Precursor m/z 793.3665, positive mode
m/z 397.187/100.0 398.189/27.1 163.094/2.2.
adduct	[2M+H]+
neutral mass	396.1798
formula	C21H24N4O4
instrument	Bruker timsTOF Pro 2
collision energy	20 eV
ccs	282.7
